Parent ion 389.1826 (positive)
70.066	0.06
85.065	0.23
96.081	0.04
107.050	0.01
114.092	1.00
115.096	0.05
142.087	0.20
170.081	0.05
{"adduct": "[M+H]+", "candidate_formulas": "C19H24N4O5 (+1.7 ppm), C18H29ClN2O5 (-3.0 ppm), C13H25N8O4P (+4.3 ppm), C23H24N4S (+8.1 ppm), C15H34ClN2O3PS (+9.5 ppm); 100 CHNOPSFCl formulas within 10 ppm", "formula": "C19H24N4O5", "fragments": "170.081 C8H12NO3+; 142.087 C7H12NO2+; 114.092 C6H12NO+; 96.081 C6H10N+; 85.065 C5H9O+; 70.066 C4H8N+", "smiles": "COc1ccccc1-c1noc(C(C)NC(=O)CN2CCCCC(O)C2=O)n1", "instrument": "Bruker timsTOF Pro 2", "collision_energy": "60 eV", "ccs": "182.9"}
